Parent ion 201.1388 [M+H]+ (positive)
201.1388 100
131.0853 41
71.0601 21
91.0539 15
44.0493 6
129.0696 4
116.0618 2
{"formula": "C13H16N2", "fragments": "131.0853 C10H11+; 129.0696 C10H9+; 91.0539 C7H7+; 71.0601 C3H7N2+; 44.0493 C2H6N+", "smiles": "c1ccc2c(c1)CCCC2C1=NCCN1", "name": "Lopac-T-4264", "instrument": "Orbitrap ID-X", "collision_energy": "merged NCE 20/60"}
